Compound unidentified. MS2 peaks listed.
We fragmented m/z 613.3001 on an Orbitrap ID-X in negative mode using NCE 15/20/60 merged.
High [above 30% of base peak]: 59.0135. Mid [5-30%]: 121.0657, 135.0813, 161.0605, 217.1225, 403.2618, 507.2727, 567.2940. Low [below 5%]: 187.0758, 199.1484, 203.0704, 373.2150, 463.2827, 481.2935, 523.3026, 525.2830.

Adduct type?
[M+HCOO]-
Monoisotopic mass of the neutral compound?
568.3036
What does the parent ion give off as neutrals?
CH2O2 (formic acid from the adduct) to 567.2940
Based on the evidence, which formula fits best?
C33H44O8
What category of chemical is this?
Steroid esters
What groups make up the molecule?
carboxylic acid, ester, ketone, steroid-type tetracycle, prenyl
What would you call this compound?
helvolic acid
Can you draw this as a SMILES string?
C(C=C(C)C)CC(C(=O)O)=C1C(OC(C)=O)CC2(C)C1CCC1C3(C)C=CC(=O)C(C)C3C(OC(C)=O)C(=O)C12C
Usual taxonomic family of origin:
Trichocomaceae
